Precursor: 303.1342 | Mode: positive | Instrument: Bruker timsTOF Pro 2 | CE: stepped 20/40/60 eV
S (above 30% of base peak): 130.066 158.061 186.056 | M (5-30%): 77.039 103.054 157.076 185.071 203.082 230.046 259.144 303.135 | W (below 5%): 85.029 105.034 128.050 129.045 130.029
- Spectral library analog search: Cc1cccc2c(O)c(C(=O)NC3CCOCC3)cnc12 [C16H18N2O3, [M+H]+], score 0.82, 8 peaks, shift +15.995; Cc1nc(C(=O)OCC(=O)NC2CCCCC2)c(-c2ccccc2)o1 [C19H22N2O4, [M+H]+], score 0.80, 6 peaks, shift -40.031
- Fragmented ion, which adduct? [M+H]+
- Monoisotopic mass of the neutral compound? 302.1267
- What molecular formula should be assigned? C16H18N2O4
- Elemental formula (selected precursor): C16H19N2O4+
- What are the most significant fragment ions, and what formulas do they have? 186.056 C11H8NO2+; 158.061 C10H8NO+; 130.066 C9H8N+
- What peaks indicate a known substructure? 105.034 = benzoyl, 77.039 = phenyl
- Functional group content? carboxylic acid, lactam, benzene ring
- Compound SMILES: CC(C)CN1C(=O)c2ccccc2N2C(=O)CCC12C(=O)O
